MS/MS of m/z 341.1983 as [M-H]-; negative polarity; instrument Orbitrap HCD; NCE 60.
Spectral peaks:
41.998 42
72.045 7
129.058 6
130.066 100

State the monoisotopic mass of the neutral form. 342.2056. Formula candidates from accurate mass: C19H26N4O2 (0.0 ppm), C19H34OS2 (+1.4 ppm), C14H27ClN8 (+2.5 ppm), C13H32Cl2N6 (-2.8 ppm), C14H26F4N4O (+3.8 ppm); 18 CHNOPSFCl formulas within 5 ppm. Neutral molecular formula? C19H26N4O2. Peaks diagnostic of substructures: 41.998 = cyanate. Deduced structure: CC(=O)N(C)C1CCN(C(=O)NCCc2cccc3[nH]ccc23)CC1.
